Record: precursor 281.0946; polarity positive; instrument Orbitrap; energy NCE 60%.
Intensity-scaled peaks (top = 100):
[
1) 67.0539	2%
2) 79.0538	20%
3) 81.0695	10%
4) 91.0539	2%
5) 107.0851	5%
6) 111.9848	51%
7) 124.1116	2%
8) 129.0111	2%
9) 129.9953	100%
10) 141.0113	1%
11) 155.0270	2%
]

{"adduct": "[M+H]+", "candidate_formulas": "C14H9FN6 (+0.2 ppm), C11H18FO5P (-0.9 ppm), C11H18F2N2S2 (-2.2 ppm), C15H17ClO3 (+2.5 ppm), C13H16N2O3S (-3.0 ppm); 17 CHNOPSFCl formulas within 5 ppm", "formula": "C13H16N2O3S", "groups": "carboxylic acid, amide, pyrrolidine, thiazole", "smiles": "O=C(O)C1CC2CCCCC2N1C(=O)c1cscn1"}
